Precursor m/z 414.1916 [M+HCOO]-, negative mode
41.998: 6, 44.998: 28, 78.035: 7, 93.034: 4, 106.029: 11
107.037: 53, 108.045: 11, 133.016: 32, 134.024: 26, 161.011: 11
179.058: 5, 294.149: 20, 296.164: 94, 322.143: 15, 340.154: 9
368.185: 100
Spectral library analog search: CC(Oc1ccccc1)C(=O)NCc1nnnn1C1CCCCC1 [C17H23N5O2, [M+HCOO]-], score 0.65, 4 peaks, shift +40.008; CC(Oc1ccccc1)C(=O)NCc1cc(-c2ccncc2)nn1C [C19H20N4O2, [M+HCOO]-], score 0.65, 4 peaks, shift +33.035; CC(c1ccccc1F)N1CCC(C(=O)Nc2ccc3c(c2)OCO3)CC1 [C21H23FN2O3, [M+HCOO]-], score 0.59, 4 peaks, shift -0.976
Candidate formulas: C17H28ClN5O2 (+0.7 ppm), C22H27NO4 (-1.7 ppm), C13H29FN5O4P (-2.0 ppm); 25 CHNOPSFCl formulas within 5 ppm
Best-fit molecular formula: C22H27NO4
Note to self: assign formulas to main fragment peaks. 368.185 C22H26NO4-; 296.164 C19H22NO2-; 133.016 C7H3NO2-; 107.037 C6H5NO-; 44.998 CHO2-
Structure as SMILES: CCOC(=O)c1cc(NC(=O)C(C)c2ccc(CC(C)C)cc2)ccc1O
MS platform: Orbitrap ID-X, MSn scans merged into one pseudo-MS2
CE: merged NCE 15/20/40/60
